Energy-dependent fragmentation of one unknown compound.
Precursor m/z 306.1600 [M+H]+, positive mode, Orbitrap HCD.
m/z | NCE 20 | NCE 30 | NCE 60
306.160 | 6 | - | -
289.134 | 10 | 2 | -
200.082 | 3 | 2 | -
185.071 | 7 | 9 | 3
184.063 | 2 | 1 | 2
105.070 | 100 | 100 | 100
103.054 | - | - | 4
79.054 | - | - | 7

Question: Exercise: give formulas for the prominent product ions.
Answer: 105.070 C8H9+
Question: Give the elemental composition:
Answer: C19H19N3O
Question: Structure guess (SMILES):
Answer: Cc1ccc(CNCc2cccc(Oc3ncccn3)c2)cc1
